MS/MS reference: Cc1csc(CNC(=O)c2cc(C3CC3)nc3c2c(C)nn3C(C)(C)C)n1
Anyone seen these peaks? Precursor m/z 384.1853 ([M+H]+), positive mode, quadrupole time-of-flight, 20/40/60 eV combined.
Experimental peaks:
|Mass|I|Ion|
|-----|-----|-----|
|104.050|4||
|112.022|10|C5H6NS+|
|131.062|3||
|143.071|2||
|145.077|2||
|157.065|4||
|171.079|2||
|172.087|38|C10H10N3+|
|173.095|30||
|200.083|27|C11H10N3O+|
|201.092|4||
|229.109|25|C12H13N4O+|
|256.145|4|C15H18N3O+|
|310.113|4|C16H16N5S+|
|328.124|100|C16H18N5OS+|
|384.186|11|C20H26N5OS+|
